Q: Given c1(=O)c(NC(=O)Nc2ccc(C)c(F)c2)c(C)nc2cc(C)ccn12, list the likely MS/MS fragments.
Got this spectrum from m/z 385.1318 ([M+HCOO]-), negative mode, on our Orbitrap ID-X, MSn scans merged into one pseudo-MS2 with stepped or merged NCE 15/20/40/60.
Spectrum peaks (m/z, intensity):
<188.0825, 100> [C10H10N3O-] <214.0618, 79> [C11H8N3O2-] <107.0614, 32>
<131.0614, 28> [C8H7N2-] <124.0562, 16> [C7H7FN-] <339.1252, 13> [C18H16FN4O2-]
<133.0770, 6> [C8H9N2-] <44.9976, 5> <158.0721, 4> [C9H8N3-]
<40.0191, 4> <106.0662, 3> [C7H8N-] <160.0877, 3> [C9H10N3-]
<41.9983, 2> [CNO-]
